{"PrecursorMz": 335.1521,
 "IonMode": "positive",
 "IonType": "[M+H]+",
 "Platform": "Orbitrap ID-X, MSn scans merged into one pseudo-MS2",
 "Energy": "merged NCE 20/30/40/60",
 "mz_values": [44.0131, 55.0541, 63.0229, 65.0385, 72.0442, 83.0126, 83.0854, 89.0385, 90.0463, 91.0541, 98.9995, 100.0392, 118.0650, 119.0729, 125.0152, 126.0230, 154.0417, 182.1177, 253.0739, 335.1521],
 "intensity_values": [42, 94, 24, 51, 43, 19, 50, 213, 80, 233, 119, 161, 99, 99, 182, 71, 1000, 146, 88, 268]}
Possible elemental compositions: C18H23ClN2O2 (+0.1 ppm), C15H26O6S (-0.6 ppm), C17H23N2O3P (+0.6 ppm), C13H26ClF3N2S (-2.7 ppm), C10H21F3N4O5 (-4.7 ppm); 26 CHNOPSFCl formulas within 5 ppm. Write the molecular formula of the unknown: C18H23ClN2O2. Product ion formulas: 154.0417 C8H9ClN+, 91.0541 C7H7+, 89.0385 C7H5+. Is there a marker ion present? 125.0152 = chlorobenzyl. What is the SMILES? Cc1ccc(N2CC(C(=O)NC3CCCCC3)CC2=O)cc1Cl.
